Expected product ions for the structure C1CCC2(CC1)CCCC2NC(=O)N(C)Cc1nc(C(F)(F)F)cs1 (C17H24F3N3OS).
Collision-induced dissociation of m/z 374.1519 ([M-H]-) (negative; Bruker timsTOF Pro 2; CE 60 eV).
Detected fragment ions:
strong (>30%): 81.976 195.998 197.006
medium (5-30%): 131.972 151.979
weak (<5%): 88.001 168.004 168.988
Ion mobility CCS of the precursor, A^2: 182.6
